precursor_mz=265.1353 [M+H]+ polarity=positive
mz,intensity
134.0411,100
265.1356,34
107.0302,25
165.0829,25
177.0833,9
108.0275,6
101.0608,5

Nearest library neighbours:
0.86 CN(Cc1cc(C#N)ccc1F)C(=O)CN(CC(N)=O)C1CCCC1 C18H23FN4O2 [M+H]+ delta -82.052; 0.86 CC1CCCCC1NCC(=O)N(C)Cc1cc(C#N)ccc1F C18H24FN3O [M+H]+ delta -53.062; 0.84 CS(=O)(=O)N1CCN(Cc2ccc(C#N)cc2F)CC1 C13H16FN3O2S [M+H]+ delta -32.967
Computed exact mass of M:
264.1274
Elemental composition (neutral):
C14H17FN2O2
Elemental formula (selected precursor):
C14H18FN2O2+
Peak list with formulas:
165.0829 C9H10FN2+; 134.0411 C8H5FN+; 107.0302 C7H4F+
Translate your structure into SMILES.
CN(Cc1ccc(F)c(C#N)c1)C1(CO)CCOC1
Instrument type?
Bruker timsTOF Pro 2
Energy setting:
20/40/60 eV combined
CCS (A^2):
164.0
